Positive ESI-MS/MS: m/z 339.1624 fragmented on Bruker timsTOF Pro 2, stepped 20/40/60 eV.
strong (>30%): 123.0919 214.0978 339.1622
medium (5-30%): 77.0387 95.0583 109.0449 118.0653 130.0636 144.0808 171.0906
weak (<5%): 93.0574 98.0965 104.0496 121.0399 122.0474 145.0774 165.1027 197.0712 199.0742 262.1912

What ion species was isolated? [M+H]+
Possible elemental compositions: C8H22ClF3N8O (-1.8 ppm), C11H26N6O2S2 (-2.2 ppm), C19H19FN4O (+2.5 ppm), C17H29Cl2FO (-8.4 ppm); 47 CHNOPSFCl formulas within 10 ppm
Formula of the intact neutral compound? C19H19FN4O
State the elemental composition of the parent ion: C19H20FN4O+
Are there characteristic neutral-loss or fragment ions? 109.0449 = fluorobenzyl; 77.0387 = phenyl
Which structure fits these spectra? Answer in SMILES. Cc1nn(-c2ccccc2)c(C)c1NC(=O)NCc1ccc(F)cc1
